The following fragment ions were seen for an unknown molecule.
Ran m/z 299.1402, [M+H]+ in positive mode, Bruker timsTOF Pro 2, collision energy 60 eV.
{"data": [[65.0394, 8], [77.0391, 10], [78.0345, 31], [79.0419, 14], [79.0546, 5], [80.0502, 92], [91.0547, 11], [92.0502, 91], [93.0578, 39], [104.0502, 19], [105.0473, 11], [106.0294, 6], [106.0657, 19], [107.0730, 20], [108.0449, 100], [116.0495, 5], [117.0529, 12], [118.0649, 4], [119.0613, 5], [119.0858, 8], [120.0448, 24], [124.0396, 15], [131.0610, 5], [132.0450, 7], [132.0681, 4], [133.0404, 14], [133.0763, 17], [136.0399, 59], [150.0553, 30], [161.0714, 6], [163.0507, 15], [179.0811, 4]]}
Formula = C17H18N2O3
Rdbe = 10
Smiles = Cc1ccc2c(c1)CN(Cc1ncccc1C(=O)O)CCO2
